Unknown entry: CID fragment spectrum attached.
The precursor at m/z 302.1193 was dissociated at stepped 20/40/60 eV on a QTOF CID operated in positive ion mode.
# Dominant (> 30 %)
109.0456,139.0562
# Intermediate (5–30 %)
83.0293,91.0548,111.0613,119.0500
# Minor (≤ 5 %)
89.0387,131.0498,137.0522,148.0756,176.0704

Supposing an [M+H]+ ion, M works out to 302.1193 - 1.0073 = 301.1120 Da.
Q: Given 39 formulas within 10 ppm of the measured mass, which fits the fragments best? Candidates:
C10H16FN7OS -0.3 ppm, 100%
C14H17F2NO4 -1.8 ppm, 100%
C17H16FNO3 +2.0 ppm, 100%
C10H13F2N7O2 +7.1 ppm, 100%
NOTE: C17H16FNO3 and C14H17F2NO4 tie on coverage -> reporting C17H16FNO3 (+2.0 ppm, RDBE 10)
Top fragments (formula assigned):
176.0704 C10H10NO2+, loss of C7H7FO
139.0562 C8H8FO+, loss of C9H9NO2
111.0613 C7H8F+, loss of C10H9NO3
109.0456 C7H6F+, loss of C10H11NO3; fluorobenzyl
91.0548 C7H7+, loss of C10H10FNO3; benzyl/tropylium
83.0293 C5H4F+, loss of C12H13NO3
Fragments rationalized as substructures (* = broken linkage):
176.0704 *CNC(=O)C1COc2ccccc21
139.0562 *Cc1cc(F)ccc1OC
111.0613 *Cc1cc(F)ccc1*
109.0456 *Cc1cc(F)ccc1*
Note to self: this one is COc1ccc(F)cc1CNC(=O)C1COc2ccccc21, C17H16FNO3.
